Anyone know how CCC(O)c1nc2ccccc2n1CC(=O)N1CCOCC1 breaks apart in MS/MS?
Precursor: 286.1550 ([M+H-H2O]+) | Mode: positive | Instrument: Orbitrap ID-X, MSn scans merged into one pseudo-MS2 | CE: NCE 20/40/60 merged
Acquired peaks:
286.1552 100 C16H20N3O2+
199.0868 2 C12H11N2O+
171.0916 17 C11H11N2+
169.0760 2 C11H9N2+
157.0760 18 C10H9N2+
156.0681 9 C10H8N2+
129.0571 2
103.0415 3
100.0755 50 C5H10NO+
86.0597 10 C4H8NO+
72.0806 3 C4H10N+
70.0649 7 C4H8N+
58.0649 5 C3H8N+
56.0494 14 C3H6N+
41.0261 3 C2H3N+
